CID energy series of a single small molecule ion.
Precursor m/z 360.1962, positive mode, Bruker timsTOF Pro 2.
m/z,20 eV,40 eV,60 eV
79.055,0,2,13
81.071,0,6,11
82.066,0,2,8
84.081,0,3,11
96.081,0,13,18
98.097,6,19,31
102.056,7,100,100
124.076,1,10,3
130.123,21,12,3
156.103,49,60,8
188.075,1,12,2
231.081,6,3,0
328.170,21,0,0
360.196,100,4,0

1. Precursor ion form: [M+H]+
2. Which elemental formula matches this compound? C16H29N3O4S
3. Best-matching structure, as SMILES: COC1CCCN(C(=O)NC2CCCN(S(=O)(=O)C3CC3)C2)CC1
